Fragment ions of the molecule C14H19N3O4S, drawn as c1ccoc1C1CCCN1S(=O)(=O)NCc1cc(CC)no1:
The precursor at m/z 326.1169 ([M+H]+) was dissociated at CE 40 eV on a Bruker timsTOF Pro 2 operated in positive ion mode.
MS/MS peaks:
77.0391|67
91.0548|68
93.0704|57
103.0546|100
121.0651|89
125.0713|20
161.0016|22
189.0332|47
Collision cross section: 165.3
